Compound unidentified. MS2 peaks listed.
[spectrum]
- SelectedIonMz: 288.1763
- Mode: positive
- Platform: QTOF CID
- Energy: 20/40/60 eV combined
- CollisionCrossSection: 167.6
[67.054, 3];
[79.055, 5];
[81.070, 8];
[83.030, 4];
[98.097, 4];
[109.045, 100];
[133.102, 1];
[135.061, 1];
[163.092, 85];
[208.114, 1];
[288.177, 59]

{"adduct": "[M+H-H2O]+", "formula": "C18H24FNO2", "smiles": "O=C(NCC1CCCC1O)C1(c2cccc(F)c2)CCCC1"}
